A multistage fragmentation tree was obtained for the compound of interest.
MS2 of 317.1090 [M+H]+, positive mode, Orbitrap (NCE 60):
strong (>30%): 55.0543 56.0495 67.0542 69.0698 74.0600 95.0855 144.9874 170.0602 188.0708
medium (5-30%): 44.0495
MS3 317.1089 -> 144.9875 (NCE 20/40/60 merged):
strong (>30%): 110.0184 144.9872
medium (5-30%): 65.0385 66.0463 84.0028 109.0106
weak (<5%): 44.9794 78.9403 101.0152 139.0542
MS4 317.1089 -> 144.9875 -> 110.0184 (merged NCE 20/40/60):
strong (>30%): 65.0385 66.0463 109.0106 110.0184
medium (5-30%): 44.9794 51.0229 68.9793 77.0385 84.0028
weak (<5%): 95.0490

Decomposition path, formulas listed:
C14H22ClN2O2S+ -(C8H16N2O2)-> C6H6ClS+ -(Cl)-> C6H6S+
Formula	C14H21ClN2O2S
Smiles	CC1(C)CC(NC(=O)NCCc2ccc(Cl)s2)CCO1
